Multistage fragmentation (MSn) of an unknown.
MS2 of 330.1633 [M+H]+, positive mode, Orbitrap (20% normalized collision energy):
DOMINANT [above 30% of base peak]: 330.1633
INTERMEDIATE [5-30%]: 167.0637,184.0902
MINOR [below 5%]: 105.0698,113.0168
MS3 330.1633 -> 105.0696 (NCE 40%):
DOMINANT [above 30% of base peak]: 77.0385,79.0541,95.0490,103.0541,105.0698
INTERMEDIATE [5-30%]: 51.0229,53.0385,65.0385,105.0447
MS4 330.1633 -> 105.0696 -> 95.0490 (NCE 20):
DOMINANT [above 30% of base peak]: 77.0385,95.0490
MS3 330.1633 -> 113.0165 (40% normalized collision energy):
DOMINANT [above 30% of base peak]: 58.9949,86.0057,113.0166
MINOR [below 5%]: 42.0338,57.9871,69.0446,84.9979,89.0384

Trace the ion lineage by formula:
C18H24N3OS+ -(C10H15N3OS)-> C8H9+
C18H24N3OS+ -(C14H19NO)-> C4H5N2S+
- What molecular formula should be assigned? C18H23N3OS
- Assigned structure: N(C(=O)CCc1ccccc1C)C1CCN(c2nccs2)CC1
